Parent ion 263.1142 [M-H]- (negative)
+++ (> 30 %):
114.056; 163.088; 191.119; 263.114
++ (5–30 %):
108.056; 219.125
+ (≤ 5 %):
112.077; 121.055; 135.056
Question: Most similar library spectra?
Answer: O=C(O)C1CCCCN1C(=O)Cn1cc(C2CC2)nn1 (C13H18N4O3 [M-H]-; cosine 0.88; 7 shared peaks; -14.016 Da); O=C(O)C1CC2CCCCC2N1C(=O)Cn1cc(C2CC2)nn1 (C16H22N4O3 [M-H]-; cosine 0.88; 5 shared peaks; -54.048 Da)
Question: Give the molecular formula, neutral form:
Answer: C12H16N4O3
Question: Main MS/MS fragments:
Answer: 219.125 C11H15N4O-, 114.056 C5H8NO2-, 108.056 C5H6N3-
Question: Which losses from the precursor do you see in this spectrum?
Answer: CO2 (carbon dioxide) to 219.125
Question: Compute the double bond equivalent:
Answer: 7
Question: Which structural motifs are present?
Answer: carboxylic acid; amide; pyrrolidine
Question: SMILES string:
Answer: O=C(O)C1CCCN1C(=O)Cn1cc(C2CC2)nn1
Question: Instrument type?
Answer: Bruker timsTOF Pro 2
Question: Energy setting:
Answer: 20 eV
Question: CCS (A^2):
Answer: 166.1
